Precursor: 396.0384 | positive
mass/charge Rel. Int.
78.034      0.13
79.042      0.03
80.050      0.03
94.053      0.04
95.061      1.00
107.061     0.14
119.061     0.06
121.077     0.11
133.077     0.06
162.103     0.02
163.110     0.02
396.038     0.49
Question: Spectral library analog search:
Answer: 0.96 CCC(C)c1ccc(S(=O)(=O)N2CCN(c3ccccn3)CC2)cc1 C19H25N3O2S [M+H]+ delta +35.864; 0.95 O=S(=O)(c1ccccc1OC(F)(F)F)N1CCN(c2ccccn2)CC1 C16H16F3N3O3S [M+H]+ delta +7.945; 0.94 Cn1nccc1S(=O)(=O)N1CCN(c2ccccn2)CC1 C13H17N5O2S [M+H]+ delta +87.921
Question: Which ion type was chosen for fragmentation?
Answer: [M+H]+
Question: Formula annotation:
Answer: C16H18BrN3O2S
Question: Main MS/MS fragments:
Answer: 133.077 C8H9N2+, 121.077 C7H9N2+, 119.061 C7H7N2+, 107.061 C6H7N2+, 95.061 C5H7N2+, 94.053 C5H6N2+, 78.034 C5H4N+
Question: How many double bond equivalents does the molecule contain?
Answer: 9
Question: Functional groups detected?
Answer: sulfonamide; benzene ring; pyridine; piperazine; aryl bromide
Question: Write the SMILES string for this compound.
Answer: Cc1cc(S(=O)(=O)N2CCN(c3ccccn3)CC2)ccc1Br
Question: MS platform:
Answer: Bruker timsTOF Pro 2
Question: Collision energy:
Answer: stepped 20/40/60 eV
Question: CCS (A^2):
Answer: 181.7
